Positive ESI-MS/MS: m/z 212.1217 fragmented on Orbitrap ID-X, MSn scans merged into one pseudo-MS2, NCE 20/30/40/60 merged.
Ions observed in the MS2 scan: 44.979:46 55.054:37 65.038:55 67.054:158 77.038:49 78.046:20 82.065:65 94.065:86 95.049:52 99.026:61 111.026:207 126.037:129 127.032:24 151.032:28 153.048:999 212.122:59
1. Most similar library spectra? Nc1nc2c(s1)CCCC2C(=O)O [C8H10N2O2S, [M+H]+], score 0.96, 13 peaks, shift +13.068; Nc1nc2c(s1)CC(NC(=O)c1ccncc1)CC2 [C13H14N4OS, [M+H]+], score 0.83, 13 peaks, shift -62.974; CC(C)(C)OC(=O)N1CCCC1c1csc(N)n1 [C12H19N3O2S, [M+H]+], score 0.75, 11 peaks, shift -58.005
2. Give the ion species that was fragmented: [M+H]+
3. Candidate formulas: C10H17N3S (+0.5 ppm), C9H19ClFNO (+2.4 ppm), C7H18FN3OS (-4.9 ppm); 4 CHNOPSFCl formulas within 5 ppm
4. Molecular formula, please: C10H17N3S
5. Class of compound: Amines
6. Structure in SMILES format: CCCNC1CCc2nc(N)sc2C1
